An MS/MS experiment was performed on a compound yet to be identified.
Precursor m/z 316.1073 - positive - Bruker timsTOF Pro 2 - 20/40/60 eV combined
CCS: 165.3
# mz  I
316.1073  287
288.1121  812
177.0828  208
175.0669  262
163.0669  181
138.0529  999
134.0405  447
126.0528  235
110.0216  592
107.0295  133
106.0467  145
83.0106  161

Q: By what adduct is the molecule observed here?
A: [M+H]+
Q: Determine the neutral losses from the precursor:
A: CO (carbon monoxide) to 288.1121
Q: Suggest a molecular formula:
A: C14H13F4N3O
Q: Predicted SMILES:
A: N#Cc1ccc(F)cc1CN1CCN(CC(F)(F)F)C(=O)C1
Q: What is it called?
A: 4-fluoro-2-{[3-oxo-4-(2,2,2-trifluoroethyl)piperazin-1-yl]methyl}benzonitrile
